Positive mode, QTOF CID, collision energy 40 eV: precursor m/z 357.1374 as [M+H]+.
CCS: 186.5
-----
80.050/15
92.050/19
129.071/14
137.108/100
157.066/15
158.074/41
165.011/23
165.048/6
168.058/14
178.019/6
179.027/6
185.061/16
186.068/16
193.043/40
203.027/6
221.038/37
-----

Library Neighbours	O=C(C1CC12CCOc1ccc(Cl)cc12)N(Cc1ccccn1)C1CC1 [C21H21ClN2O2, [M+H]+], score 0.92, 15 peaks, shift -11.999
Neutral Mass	356.1292
Candidate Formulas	C20H21ClN2O2 (+2.7 ppm), C9H20F4N4O6 (-5.0 ppm), C11H25N4O5PS (+5.0 ppm), C14H16N10S (+5.9 ppm), C17H21FO7 (+8.4 ppm); 81 CHNOPSFCl formulas within 10 ppm
Formula	C20H21ClN2O2
Smiles	CCN(Cc1ccccn1)C(=O)C1CC12CCOc1ccc(Cl)cc12
